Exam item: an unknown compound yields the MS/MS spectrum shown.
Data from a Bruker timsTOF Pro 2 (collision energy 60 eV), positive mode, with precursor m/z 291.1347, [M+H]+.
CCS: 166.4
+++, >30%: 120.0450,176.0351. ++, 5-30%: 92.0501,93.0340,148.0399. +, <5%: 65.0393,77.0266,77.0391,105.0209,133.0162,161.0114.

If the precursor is [M+H]+, then M = 291.1347 - 1.0073 = 290.1274 Da.
Within 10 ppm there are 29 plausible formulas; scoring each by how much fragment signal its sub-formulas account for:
C15H18N2O4 +2.6 ppm, 100%
C13H20F2N2OS +3.4 ppm, 91%
C8H15FN8O3 +8.0 ppm, 92%
Final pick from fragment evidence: C15H18N2O4, at +2.6 ppm, RDBE 8.
Peak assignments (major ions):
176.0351 C9H6NO3+, loss of C6H13NO
148.0399 C8H6NO2+, loss of C7H13NO2
120.0450 C7H6NO+, loss of C8H13NO3
93.0340 C6H5O+, loss of C9H14N2O3
92.0501 C6H6N+, loss of C9H13NO4
The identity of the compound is Cn1c(=O)oc2c(C(=O)NCC3CCCOC3)cccc21, formula C15H18N2O4.
